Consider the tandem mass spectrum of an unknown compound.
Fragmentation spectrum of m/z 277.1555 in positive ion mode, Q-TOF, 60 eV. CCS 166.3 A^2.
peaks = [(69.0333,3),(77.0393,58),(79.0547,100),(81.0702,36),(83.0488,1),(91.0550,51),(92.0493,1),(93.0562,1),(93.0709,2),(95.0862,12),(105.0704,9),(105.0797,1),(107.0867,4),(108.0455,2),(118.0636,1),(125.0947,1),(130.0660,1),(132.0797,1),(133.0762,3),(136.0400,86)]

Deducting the [M+H]+ adduct from the precursor gives 277.1555 - 1.0073 = 276.1482 Da.
Exam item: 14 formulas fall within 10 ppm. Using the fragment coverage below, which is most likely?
C8H20N8OS +0.5 ppm, 98%
C15H20N2O3 +3.0 ppm, 100%
C13H17FN6 -6.0 ppm, 77%
C9H21N6O2P +6.7 ppm, 76%
C8H17FN8O2 +8.6 ppm, 76%
m/z 132.0797 is explained by C15H20N2O3 as C9H10N+; no subformula of C8H20N8OS matches it.
Assigned: C15H20N2O3; ppm error +3.0; rings + double bonds 7.
Can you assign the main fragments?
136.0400 C7H6NO2+, loss of C8H15NO
105.0704 C8H9+, loss of C7H12N2O3
95.0862 C7H11+, loss of C8H10N2O3
91.0550 C7H7+, loss of C8H14N2O3
81.0702 C6H9+, loss of C9H12N2O3
79.0547 C6H7+, loss of C9H14N2O3
77.0393 C6H5+, loss of C9H16N2O3
Note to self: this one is C1COC2(CCCC2)C1NC(=O)c1cc(C2CC2)on1, C15H20N2O3.
